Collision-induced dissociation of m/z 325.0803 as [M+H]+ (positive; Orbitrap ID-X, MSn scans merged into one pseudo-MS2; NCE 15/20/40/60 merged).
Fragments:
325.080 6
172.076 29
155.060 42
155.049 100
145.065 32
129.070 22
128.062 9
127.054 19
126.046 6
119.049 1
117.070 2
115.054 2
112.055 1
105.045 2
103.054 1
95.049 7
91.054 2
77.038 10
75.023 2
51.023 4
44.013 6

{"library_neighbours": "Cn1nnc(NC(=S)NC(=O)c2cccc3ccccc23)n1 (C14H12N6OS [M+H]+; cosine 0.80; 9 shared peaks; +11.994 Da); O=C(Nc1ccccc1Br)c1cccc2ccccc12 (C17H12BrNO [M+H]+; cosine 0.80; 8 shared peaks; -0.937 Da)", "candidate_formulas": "C18H13FN2OS (-0.7 ppm), C12H12F4N2O4 (-0.9 ppm), C14H16ClF3O3 (-3.0 ppm), C9H13FN4O8 (+4.0 ppm); 44 CHNOPSFCl formulas within 5 ppm", "formula": "C18H13FN2OS", "precursor_ion": "C18H14FN2OS+", "fragments": "172.076 C11H10NO+; 155.049 C11H7O+; 129.070 C10H9+; 128.062 C10H8+; 127.054 C10H7+; 126.046 C10H6+; 77.038 C6H5+; 44.013 CH2NO+", "diagnostic_ions": "77.038 = phenyl", "smiles": "O=C(NC(=S)Nc1ccccc1F)c1ccc2ccccc2c1"}
